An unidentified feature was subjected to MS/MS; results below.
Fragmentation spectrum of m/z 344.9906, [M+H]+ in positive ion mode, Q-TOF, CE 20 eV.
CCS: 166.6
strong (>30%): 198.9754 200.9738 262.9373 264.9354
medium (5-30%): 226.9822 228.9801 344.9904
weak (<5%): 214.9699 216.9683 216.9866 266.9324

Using [M+H]+, the arithmetic 344.9906 - 1.0073 gives 343.9833 Da for M.
The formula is C12H13BrN2O3S (+0.9 ppm, RDBE 7).
Observed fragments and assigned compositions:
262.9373 C8H8BrO3S+, loss of C4H6N2
198.9754 C8H8BrO+, loss of C4H6N2O2S
This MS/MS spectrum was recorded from COc1cc(S(=O)(=O)n2ccc(C)n2)c(C)cc1Br, which has the formula C12H13BrN2O3S.
